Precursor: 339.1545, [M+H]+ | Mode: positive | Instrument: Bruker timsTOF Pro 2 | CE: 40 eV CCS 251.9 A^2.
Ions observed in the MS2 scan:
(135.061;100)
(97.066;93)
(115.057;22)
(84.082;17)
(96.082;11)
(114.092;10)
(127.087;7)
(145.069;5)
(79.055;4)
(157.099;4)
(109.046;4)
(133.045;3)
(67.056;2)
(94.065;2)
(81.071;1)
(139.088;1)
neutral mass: 338.1464
precursor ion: C17H24FN2O2S+
fragments: 145.069 C7H13OS+; 135.061 C9H8F+; 127.087 C6H11N2O+; 115.057 C6H11S+; 114.092 C6H12NO+; 97.066 C6H9O+; 96.082 C6H10N+; 84.082 C5H10N+
diagnostic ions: 109.046 = fluorobenzyl
formula: C17H23FN2O2S
rdbe: 7
groups: urea, thioether, benzene ring, aryl fluoride
smiles: CSC1(CNC(=O)NC2CCc3ccc(F)cc32)CCOCC1
